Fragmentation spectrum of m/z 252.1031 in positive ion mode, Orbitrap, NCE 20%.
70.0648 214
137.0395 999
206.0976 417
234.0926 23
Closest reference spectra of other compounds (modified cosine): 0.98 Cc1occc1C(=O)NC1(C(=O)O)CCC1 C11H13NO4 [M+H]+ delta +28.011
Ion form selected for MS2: [M+H]+
Possible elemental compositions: C13H14FNO3 (+0.2 ppm), C10H19Cl2N3 (+0.9 ppm), C11H16F3NS (+1.1 ppm), C16H13NO2 (+4.8 ppm); 9 CHNOPSFCl formulas within 5 ppm
Elemental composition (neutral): C13H14FNO3
Top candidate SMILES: Cc1cc(F)cc(C(=O)NC2(C(=O)O)CCC2)c1
